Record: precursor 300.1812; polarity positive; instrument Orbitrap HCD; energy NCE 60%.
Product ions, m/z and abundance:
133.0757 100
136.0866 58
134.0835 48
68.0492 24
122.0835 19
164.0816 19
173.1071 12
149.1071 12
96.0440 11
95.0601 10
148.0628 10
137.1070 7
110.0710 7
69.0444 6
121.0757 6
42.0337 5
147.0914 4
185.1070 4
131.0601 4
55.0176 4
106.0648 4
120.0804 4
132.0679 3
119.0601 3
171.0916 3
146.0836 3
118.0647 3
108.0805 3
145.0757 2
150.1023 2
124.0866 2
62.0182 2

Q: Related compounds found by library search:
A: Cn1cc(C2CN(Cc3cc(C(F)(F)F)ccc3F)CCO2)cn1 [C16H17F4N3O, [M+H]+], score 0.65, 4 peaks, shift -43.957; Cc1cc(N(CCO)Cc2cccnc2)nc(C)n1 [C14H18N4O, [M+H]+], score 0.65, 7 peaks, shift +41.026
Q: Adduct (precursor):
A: [M+H]+
Q: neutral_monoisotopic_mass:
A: 299.1746
Q: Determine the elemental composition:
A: C16H21N5O
Q: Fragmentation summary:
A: 136.0866 C7H10N3+, 134.0835 C8H10N2+, 133.0757 C8H9N2+, 122.0835 C7H10N2+, 68.0492 C4H6N+
Q: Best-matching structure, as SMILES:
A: Cc1nc2n(n1)CC(C(=O)Nc1ccccc1N(C)C)CC2
